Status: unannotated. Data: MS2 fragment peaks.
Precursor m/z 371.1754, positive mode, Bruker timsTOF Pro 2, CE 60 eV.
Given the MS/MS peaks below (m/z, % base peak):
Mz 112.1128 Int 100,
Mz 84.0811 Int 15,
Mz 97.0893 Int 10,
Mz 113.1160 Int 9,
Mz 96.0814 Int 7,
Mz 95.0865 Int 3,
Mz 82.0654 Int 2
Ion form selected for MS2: [M+H]+. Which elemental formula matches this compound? C16H26N4O4S. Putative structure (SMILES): CC1(C)CCCNC1C(=O)N1CCN(S(=O)(=O)Cc2ccon2)CC1.
